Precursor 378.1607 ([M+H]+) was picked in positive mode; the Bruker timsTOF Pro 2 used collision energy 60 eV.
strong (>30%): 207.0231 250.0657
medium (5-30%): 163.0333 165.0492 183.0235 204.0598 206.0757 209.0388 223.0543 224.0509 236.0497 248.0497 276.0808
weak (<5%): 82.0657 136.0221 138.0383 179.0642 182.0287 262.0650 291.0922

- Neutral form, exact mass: 377.1522
- Chemical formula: C17H23N5O3S
- Which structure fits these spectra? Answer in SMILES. CCOC(=O)c1sc2nc(C)nc(N3CCN(CC(N)=O)CC3)c2c1C
- Exam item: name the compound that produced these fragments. ethyl 4-[4-(carbamoylmethyl)piperazin-1-yl]-2,5-dimethylthieno[2,3-d]pyrimidine-6-carboxylate
